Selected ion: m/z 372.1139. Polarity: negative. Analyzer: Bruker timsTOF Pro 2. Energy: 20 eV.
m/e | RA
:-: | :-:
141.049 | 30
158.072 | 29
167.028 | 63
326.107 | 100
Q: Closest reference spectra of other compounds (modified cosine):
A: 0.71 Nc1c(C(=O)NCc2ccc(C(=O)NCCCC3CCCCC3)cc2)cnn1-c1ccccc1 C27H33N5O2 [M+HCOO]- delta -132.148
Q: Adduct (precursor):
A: [M+HCOO]-
Q: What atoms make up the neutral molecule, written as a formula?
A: C16H17N5OS
Q: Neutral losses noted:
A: CH2O2 (formic acid from the adduct) to 326.107
Q: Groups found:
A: urea; benzene ring; pyrazole; thiazole
Q: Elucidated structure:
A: Cc1nc(C(C)NC(=O)Nc2cnn(-c3ccccc3)c2)cs1
Q: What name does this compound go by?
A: 1-[1-(2-methyl-1,3-thiazol-4-yl)ethyl]-3-(1-phenyl-1H-pyrazol-4-yl)urea
